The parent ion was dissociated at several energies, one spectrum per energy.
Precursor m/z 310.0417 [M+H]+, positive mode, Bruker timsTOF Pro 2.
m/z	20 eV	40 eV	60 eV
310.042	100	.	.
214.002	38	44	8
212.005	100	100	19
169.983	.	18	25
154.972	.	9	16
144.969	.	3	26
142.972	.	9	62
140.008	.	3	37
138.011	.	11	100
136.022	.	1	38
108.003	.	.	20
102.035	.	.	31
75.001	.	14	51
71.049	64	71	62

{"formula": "C13H12ClN3O2S", "smiles": "O=C(Nc1nsc(-c2ccccc2Cl)n1)C1CCCO1"}
